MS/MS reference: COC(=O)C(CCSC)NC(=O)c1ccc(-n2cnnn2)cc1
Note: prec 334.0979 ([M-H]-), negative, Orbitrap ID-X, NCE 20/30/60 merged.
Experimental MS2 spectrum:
46.996:578[CH3S-] 92.037:97 116.037:566 117.045:999 132.032:94 142.040:574 144.032:140 173.007:102 182.072:170 188.018:464 198.067:421 199.074:167 212.046:163 213.054:429 226.062:427 246.070:309 247.054:202 274.065:545 302.072:93[C13H12N5O2S-] 334.096:896
